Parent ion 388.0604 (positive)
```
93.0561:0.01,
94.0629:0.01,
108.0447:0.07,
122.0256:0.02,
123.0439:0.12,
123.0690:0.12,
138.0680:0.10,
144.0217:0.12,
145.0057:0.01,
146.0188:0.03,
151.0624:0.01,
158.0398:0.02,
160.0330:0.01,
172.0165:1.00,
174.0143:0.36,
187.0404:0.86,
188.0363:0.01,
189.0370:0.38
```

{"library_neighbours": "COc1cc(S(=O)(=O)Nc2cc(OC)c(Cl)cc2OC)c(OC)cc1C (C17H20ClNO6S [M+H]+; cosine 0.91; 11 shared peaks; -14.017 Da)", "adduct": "[M+H]+", "candidate_formulas": "C8H21ClF2N5O2PS2 (+0.1 ppm), C10H18F4NO6PS (+0.7 ppm), C16H18ClNO6S (-3.1 ppm), C14H15Cl2N5O4 (+7.8 ppm); 183 CHNOPSFCl formulas within 10 ppm", "formula": "C16H18ClNO6S", "rdbe": "8", "groups": "methoxy; aniline nitrogen; sulfonamide; benzene ring; aryl chloride", "smiles": "COc1ccc(OC)c(S(=O)(=O)Nc2cc(OC)c(Cl)cc2OC)c1", "name": "N-(4-chloro-2,5-dimethoxyphenyl)-2,5-dimethoxybenzene-1-sulfonamide", "instrument": "Bruker timsTOF Pro 2", "collision_energy": "stepped 20/40/60 eV", "ccs": "180.8"}
